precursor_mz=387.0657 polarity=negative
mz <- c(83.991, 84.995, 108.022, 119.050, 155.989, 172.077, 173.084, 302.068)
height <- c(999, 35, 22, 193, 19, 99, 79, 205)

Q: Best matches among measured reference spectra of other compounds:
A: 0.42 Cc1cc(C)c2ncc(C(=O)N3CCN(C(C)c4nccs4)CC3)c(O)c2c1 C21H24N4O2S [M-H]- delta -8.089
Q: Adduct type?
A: [M-H]-
Q: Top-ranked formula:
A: C16H18F2N2O3S2
Q: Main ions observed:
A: 119.050 C8H7O-, 83.991 C3H2NS-
Q: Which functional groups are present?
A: sulfonamide, benzene ring, thiazole
Q: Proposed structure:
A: O=S(=O)(NC1(c2nccs2)CCCC1)c1ccc(OCC(F)F)cc1
Q: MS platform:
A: Bruker timsTOF Pro 2
Q: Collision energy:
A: 40 eV
Q: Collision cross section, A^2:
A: 188.2
